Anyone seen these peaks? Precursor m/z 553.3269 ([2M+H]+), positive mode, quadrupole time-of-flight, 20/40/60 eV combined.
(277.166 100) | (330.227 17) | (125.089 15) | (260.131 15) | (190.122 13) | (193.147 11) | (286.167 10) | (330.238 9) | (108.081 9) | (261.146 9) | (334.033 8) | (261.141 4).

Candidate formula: C14H20N4O2
RDB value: 7
Q: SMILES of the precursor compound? NC(=O)c1ccc(CNC(=O)CC2CCC(N)C2)cn1
